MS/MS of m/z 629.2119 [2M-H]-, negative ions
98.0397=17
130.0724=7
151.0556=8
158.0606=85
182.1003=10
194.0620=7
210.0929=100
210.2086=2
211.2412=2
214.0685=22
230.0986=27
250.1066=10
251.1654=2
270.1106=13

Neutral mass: 315.1082. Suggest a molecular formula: C15H16F3NO3. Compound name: 1-(2-ethylbenzoyl)-3-(trifluoromethyl)pyrrolidine-3-carboxylic acid. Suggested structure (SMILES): CCc1ccccc1C(=O)N1CCC(C(=O)O)(C(F)(F)F)C1. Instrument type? Bruker timsTOF Pro 2. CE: 60 eV. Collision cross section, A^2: 234.7.
